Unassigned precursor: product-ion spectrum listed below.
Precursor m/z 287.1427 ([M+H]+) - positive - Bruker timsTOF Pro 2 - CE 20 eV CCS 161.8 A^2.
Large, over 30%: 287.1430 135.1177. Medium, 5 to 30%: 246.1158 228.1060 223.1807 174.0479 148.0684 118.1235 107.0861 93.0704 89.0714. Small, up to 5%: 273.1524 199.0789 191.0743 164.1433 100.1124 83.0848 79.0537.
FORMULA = C13H22N2O3S
SMILES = CNC(=O)CN1C2CC3CCC2(CS1(=O)=O)C3(C)C
NAME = 2-[(1S,5R,7R)-10,10-dimethyl-3,3-dioxo-3lambda6-thia-4-azatricyclo[5.2.1.0,1,5]decan-4-yl]-N-methylacetamide
